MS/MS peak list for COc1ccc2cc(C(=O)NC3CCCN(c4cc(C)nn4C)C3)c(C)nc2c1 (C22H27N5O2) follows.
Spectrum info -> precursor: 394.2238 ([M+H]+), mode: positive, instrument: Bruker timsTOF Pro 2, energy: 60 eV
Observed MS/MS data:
172.0767  100 (C11H10NO+) | 200.0720  26 (C12H10NO2+) | 116.0504  24 | 157.0522  10 | 132.0457  7 | 115.0545  7 | 144.0447  5 | 140.0496  5 (C10H6N+) | 162.1026  5 (C9H12N3+) | 178.1358  4 (C10H16N3+) | 145.0642  4 | 129.0579  4 (C9H7N+)
CCS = 193.6
